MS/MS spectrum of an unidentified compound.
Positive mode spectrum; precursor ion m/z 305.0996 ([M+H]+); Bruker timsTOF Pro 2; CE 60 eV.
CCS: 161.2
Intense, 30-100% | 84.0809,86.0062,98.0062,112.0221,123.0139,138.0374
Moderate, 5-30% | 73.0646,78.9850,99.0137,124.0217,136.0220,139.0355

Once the [M+H]+ adduct is accounted for, M = 305.0996 - 1.0073 = 304.0923 Da.
How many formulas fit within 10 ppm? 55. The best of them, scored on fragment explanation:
C12H18ClFN4S -0.5 ppm, 96%
C12H20N2O3S2 +2.6 ppm, 100%
C10H17FN6S2 -5.6 ppm, 96%
The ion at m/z 78.9850 discriminates the candidates: C12H20N2O3S2 gives CH3O2S+, while C10H17FN6S2 offers no subformula.
The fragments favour C12H20N2O3S2 (+2.6 ppm; RDBE 4).
Interpretation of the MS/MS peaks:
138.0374 C7H8NS+, loss of C5H13NO3S
136.0220 C7H6NS+, loss of C5H15NO3S
124.0217 C6H6NS+, loss of C6H15NO3S
123.0139 C6H5NS+, loss of C6H16NO3S
112.0221 C5H6NS+, loss of C7H15NO3S
99.0137 C4H5NS+, loss of C8H16NO3S
98.0062 C4H4NS+, loss of C8H17NO3S
86.0062 C3H4NS+, loss of C9H17NO3S
84.0809 C5H10N+, loss of C7H11NO3S2; tetrahydropyridinium (piperidine type)
Spectrum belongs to 1-(2-methoxypropanesulfonyl)-2-(1,3-thiazol-2-yl)piperidine (C12H20N2O3S2); structure given as COC(C)CS(=O)(=O)N1CCCCC1c1nccs1.
